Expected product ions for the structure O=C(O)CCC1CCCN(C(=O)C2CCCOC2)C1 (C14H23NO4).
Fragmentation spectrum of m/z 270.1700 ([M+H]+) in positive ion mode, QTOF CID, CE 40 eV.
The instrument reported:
**large (> 30 %)** 96.081 [C6H10N+]	140.107 [C8H14NO+]	158.118 [C8H16NO2+]
**medium (5–30 %)** 95.086 [C7H11+]	85.065 [C5H9O+]	67.055 [C5H7+]	170.118 [C9H16NO2+]	138.092 [C8H12NO+]	81.070 [C6H9+]	123.080 [C8H11O+]
**small (≤ 5 %)** 166.086 [C9H12NO2+]	112.112 [C7H14N+]
Ion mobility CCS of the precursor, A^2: 160.0
